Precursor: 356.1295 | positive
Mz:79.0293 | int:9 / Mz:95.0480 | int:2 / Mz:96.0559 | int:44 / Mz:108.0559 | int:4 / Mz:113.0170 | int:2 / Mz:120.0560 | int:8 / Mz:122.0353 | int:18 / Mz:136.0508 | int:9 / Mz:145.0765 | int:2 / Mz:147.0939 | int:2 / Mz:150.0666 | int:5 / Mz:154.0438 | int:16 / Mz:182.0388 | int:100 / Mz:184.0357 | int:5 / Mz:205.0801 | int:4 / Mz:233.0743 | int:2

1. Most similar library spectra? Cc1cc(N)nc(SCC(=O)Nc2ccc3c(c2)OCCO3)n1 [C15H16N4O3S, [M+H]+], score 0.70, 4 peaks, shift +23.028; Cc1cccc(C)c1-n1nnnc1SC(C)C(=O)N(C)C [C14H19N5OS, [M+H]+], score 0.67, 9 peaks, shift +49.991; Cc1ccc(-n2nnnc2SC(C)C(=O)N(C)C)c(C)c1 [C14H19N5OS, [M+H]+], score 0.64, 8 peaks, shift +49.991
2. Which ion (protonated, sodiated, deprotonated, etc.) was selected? [M+H]+
3. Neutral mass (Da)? 355.1215
4. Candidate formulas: C12H20ClF2N5O3 (-0.1 ppm), C14H26ClNO5S (+0.6 ppm), C17H23Cl2N3O (+1.1 ppm), C16H17N7OS (+2.0 ppm), C10H22N5O7P (-9.7 ppm); 78 CHNOPSFCl formulas within 10 ppm
5. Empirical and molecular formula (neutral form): C16H17N7OS
6. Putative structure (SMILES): Cc1ccc(-n2nnnc2SC(C)C(=O)Nc2ncccn2)c(C)c1
7. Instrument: Bruker timsTOF Pro 2
8. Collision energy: 20/40/60 eV combined
9. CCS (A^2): 186.6
